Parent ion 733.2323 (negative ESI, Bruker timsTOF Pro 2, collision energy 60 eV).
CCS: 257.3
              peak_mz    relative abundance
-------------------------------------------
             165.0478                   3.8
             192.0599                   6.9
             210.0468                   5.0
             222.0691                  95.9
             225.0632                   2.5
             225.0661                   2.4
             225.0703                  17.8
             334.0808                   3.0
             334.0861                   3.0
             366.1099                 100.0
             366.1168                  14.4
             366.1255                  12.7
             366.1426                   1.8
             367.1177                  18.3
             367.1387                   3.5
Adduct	[2M-H]-
Formula	C18H22ClNO5
Fragments	222.0691 C12H13ClNO-, 192.0599 C11H11ClN-, 165.0478 C10H10Cl-
Smiles	COc1ccc(Cl)cc1C1(CNC(=O)C2CC2C(=O)O)CCOCC1
Name	2-({[4-(5-chloro-2-methoxyphenyl)oxan-4-yl]methyl}carbamoyl)cyclopropane-1-carboxylic acid
